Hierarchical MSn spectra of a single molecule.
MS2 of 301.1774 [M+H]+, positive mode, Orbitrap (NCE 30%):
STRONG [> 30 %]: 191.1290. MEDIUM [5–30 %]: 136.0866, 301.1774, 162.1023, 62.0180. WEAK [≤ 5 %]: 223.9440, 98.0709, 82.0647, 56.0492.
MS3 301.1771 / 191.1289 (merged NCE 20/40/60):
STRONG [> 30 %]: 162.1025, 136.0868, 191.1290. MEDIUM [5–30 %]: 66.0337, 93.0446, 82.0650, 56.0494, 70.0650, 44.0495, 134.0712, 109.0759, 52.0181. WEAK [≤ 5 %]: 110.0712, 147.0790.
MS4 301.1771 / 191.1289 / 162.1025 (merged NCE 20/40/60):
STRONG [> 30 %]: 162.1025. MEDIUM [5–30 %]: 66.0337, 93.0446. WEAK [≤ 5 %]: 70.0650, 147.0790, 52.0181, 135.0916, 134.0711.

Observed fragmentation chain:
C15H21N6O+, minus C5H6N2O gives C10H15N4+, minus CH3N gives C9H12N3+
{"formula": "C15H20N6O", "smiles": "Cc1cc(N2CCN(Cc3nnc(C4CC4)o3)CC2)ncn1"}
